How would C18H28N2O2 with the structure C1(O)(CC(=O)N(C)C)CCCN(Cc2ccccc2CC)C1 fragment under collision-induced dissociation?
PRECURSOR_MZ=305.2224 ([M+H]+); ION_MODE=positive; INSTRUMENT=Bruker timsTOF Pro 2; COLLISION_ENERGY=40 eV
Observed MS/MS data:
```
picco 91.0548: 18 C7H7+
picco 96.0812: 3 C6H10N+
picco 103.0550: 3 C8H7+
picco 104.0621: 2 C8H8+
picco 117.0706: 15 C9H9+
picco 119.0862: 100 C9H11+
picco 123.0684: 2 C7H9NO+
picco 152.1083: 2 C9H14NO+
picco 214.1600: 7 C15H20N+
```
